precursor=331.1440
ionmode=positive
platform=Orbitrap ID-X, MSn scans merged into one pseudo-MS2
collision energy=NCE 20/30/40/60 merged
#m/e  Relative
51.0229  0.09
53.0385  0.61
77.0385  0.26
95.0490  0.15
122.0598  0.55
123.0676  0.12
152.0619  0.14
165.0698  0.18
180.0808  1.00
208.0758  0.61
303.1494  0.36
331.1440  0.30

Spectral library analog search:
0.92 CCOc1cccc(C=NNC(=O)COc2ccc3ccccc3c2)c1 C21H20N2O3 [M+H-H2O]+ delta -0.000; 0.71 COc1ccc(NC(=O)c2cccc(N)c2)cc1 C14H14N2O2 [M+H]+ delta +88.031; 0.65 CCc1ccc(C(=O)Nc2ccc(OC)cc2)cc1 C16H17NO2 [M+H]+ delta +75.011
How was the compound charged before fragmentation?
[M+H-H2O]+
What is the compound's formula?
C21H20N2O3
Q: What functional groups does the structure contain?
amide, alcohol, benzene ring, furan
Q: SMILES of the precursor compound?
CC(=NNC(=O)C(O)(c1ccccc1)c1ccccc1)c1ccc(C)o1
